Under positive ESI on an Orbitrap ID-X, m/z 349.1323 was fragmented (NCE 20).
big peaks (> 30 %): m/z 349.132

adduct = [M+H]+
candidate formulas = C14H22FN2O5P (0.0 ppm), C13H24ClF3N2OS (+0.1 ppm), C17H13FN8 (+0.9 ppm), C14H22F2N4S2 (-1.1 ppm), C16H20N4O3S (-1.7 ppm); 41 CHNOPSFCl formulas within 5 ppm
formula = C16H20N4O3S
